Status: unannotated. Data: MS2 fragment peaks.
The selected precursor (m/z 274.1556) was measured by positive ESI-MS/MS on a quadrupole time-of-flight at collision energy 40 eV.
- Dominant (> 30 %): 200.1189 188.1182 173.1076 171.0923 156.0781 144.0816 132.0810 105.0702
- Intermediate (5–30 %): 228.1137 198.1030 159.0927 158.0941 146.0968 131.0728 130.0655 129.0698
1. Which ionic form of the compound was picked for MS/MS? [M+H]+
2. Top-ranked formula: C15H19N3O2
3. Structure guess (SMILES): CCOCC(=O)Nc1cc(-c2cccc(C)c2C)n[nH]1
